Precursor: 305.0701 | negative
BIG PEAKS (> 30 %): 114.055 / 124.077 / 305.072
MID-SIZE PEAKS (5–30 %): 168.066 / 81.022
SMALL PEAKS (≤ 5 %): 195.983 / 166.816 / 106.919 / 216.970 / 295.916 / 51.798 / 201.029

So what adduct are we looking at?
[M-H]-
Suggest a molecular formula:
C15H15ClN2O3
Rings/DBs:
9
What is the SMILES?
O=C(O)C1CCCN1Cc1cc(-c2ccc(Cl)cc2)no1
Name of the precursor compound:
1-{[3-(4-chlorophenyl)-1,2-oxazol-5-yl]methyl}pyrrolidine-2-carboxylic acid
Instrument:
Bruker timsTOF Pro 2
CE:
20/40/60 eV combined
CCS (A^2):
182.8
